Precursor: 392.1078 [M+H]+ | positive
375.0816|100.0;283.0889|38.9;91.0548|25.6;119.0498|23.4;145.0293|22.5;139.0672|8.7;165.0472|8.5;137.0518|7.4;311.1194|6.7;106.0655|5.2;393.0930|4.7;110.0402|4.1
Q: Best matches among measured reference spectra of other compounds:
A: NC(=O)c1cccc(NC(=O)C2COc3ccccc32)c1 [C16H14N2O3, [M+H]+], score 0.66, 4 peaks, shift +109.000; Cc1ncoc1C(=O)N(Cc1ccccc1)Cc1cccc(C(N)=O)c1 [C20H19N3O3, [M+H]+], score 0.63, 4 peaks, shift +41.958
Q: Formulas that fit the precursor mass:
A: C18H18FN3O4S (+0.8 ppm), C20H22ClNO3S (-0.9 ppm), C10H14F5N7O4 (-5.7 ppm), C18H18F5NOS (-6.1 ppm), C8H19F5N5O5P (-9.9 ppm); 152 CHNOPSFCl formulas within 10 ppm
Q: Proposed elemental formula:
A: C18H18FN3O4S
Q: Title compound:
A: 4-({[5-(1,1-dioxo-1lambda6,2-thiazolidin-2-yl)-2-fluorophenyl]carbamoyl}methyl)benzamide
Q: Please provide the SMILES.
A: C1CCN(c2ccc(F)c(NC(=O)Cc3ccc(C(N)=O)cc3)c2)S1(=O)=O
Q: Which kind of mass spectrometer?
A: Bruker timsTOF Pro 2
Q: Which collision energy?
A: stepped 20/40/60 eV
Q: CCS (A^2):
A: 179.3
